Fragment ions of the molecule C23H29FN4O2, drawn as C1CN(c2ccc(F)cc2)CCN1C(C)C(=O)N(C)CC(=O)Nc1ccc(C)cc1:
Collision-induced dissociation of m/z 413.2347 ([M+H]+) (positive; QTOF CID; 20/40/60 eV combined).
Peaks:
84.0813 10 C5H10N+
122.0407 8 C7H5FN+
150.0720 16 C9H9FN+
178.0910 9 C10H11FN2+
207.1303 100 C12H16FN2+
413.2353 28 C23H30FN4O2+
Collision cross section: 204.9
